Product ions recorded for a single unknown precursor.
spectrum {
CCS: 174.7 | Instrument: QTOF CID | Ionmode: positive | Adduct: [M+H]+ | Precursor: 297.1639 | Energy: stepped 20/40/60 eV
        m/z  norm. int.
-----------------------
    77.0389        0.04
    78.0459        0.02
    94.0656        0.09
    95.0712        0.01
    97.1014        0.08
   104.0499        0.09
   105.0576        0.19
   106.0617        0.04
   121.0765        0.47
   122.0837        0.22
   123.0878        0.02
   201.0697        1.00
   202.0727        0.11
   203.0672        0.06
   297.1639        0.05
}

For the [M+H]+ case the neutral comes to 297.1639 - 1.0073 = 296.1566 Da.
Q: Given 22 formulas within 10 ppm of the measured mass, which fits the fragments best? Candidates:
C13H18F2N6 +1.8 ppm, 91%
C15H24N2O2S +2.6 ppm, 91%
C14H26ClFO3 +4.0 ppm, 65%
C13H26FO4P +4.6 ppm, 65%
C8H21FN8OS +7.8 ppm, 68%
No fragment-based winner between C15H24N2O2S and C13H18F2N6; C15H24N2O2S is assigned (+2.6 ppm, RDBE 5).
Product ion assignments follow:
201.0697 C8H13N2O2S+, loss of C7H12
121.0765 C7H9N2+, loss of C8H16O2S
105.0576 C7H7N+, loss of C8H18NO2S
104.0499 C7H6N+, loss of C8H19NO2S
97.1014 C7H13+, loss of C8H12N2O2S
77.0389 C6H5+, loss of C9H20N2O2S; phenyl
We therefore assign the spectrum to Cc1ccc(NC2CCCCCC2)cc1NS(C)(=O)=O, a compound of formula C15H24N2O2S.
